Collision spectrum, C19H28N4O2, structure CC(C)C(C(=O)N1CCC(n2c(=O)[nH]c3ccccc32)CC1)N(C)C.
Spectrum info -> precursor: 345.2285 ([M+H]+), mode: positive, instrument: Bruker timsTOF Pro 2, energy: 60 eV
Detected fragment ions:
100.113 100 C6H14N+
85.089 29 C5H11N+
84.081 9 C5H10N+
70.066 3 C4H8N+
